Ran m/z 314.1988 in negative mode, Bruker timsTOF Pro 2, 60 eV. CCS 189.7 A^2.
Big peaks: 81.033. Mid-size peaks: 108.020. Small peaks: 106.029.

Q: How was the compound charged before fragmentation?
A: [M-H]-
Q: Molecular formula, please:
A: C17H25N5O
Q: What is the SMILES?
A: CC(C1CC1)n1cc(NC(=O)NCC2CCC(C#N)CC2)cn1
